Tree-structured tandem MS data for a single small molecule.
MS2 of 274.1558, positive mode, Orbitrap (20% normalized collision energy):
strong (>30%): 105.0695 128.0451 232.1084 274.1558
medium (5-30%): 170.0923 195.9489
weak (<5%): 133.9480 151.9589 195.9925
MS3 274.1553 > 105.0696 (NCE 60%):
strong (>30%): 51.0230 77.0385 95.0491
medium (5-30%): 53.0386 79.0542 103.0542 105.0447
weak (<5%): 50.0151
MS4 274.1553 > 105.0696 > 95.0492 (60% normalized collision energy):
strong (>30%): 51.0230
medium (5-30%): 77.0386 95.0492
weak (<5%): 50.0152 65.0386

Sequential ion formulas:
C15H20N3O2+ -(C7H11N3O2)-> C8H9+
ADDUCT: [M+H]+
FORMULA: C15H19N3O2
NAME: Mavacamten
SMILES: CC(Nc1cc(=O)n(C(C)C)c(=O)[nH]1)c1ccccc1
